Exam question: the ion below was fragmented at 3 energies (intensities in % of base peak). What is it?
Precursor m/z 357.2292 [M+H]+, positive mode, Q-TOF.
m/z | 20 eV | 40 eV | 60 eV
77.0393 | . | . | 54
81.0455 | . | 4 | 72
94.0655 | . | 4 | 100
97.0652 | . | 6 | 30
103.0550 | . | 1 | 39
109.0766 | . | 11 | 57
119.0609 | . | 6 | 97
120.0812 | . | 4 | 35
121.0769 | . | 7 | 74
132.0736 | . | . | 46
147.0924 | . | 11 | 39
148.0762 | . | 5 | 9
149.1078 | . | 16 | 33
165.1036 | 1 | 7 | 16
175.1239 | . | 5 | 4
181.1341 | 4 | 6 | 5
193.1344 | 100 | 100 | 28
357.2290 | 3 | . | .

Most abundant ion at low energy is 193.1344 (C11H17N2O+); at high energy it is 94.0655 (C6H8N+).
Which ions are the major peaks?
193.1344 C11H17N2O+; 165.1036 C9H13N2O+; 149.1078 C9H13N2+; 147.0924 C9H11N2+; 121.0769 C7H9N2+; 120.0812 C8H10N+; 119.0609 C7H7N2+; 109.0766 C6H9N2+
Proposed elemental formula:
C20H28N4O2
Library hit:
3-[2-({[(2R,3S)-2-(1-ethyl-1H-pyrazol-5-yl)oxan-3-yl]methyl}amino)ethyl]benzamide
Resolved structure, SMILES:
CCn1nccc1C1OCCCC1CNCCc1cccc(C(N)=O)c1
